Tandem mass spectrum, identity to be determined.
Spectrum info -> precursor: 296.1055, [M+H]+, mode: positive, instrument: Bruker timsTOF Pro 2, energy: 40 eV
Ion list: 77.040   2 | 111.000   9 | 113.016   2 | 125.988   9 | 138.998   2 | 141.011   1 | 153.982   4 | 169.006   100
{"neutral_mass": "295.0975", "fragments": "169.006 C8H6ClO2+, 153.982 C7H3ClO2+, 125.988 C6H3ClO+, 111.000 C6H4Cl+", "formula": "C15H18ClNO3", "rdbe": "7", "groups": "amide; methoxy; benzene ring; aryl chloride", "smiles": "COc1cc(Cl)ccc1C(=O)N1CCC12CCCOC2", "name": "1-(4-chloro-2-methoxybenzoyl)-6-oxa-1-azaspiro[3.5]nonane"}
